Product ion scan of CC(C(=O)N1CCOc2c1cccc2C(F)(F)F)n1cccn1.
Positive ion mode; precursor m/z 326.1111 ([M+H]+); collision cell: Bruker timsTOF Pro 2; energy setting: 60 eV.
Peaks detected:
strong (>30%): 95.061
medium (5-30%): 68.050 69.045
weak (<5%): 78.034 130.066 131.073 133.026 161.085 180.062 188.032 200.068
Collision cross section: 168.5
